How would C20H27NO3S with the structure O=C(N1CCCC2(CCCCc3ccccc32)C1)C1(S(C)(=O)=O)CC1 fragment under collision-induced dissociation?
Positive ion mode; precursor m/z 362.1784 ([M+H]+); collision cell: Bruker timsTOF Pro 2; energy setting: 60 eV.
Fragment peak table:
(91.0550, 100)
(129.0701, 99)
(117.0705, 93)
(128.0627, 83)
(147.0115, 72)
(131.0860, 72)
(115.0550, 63)
(143.0857, 36)
(142.0780, 34)
(105.0706, 31)
(145.1016, 28)
(157.1013, 23)
(78.9857, 22)
(141.0707, 16)
(127.0550, 14)
(85.0294, 11)
(155.0863, 6)
(103.0549, 6)
(69.0341, 5)
(79.0551, 5)
